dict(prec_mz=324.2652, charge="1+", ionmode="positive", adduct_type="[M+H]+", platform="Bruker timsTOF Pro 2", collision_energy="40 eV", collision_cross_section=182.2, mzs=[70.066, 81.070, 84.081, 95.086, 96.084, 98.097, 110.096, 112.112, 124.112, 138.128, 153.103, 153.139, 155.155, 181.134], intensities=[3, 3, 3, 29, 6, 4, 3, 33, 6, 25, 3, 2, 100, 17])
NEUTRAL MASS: 323.2573
PRECURSOR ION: C18H34N3O2+
FRAGMENTS: 181.134 C10H17N2O+; 155.155 C9H19N2+; 138.128 C9H16N+; 112.112 C7H14N+; 95.086 C7H11+
DIAGNOSTIC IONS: 84.081 = tetrahydropyridinium (piperidine type); 70.066 = pyrrolinium (proline/pyrrolidine immonium)
FORMULA: C18H33N3O2
RDBE: 4
GROUPS: tertiary amine, urea, piperidine, pyrrolidine
SMILES: CCOC1CC(CCNC(=O)N2CCCC23CCN(C)CC3)C1
